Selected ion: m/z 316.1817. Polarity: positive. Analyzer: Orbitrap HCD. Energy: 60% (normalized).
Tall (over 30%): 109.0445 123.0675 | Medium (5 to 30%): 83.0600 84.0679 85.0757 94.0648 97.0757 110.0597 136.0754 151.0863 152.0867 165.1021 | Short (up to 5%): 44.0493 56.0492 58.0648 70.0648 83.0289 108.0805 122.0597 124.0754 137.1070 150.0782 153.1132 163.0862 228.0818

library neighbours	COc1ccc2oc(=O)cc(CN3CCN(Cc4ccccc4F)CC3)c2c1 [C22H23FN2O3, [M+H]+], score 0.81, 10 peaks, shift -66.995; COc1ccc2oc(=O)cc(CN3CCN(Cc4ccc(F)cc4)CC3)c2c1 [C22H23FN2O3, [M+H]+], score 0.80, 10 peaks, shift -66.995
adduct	[M+H]+
formula	C18H22FN3O
diagnostic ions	109.0445 = fluorobenzyl
smiles	Cn1ccc(CN2CCN(Cc3cccc(F)c3)CC2)cc1=O
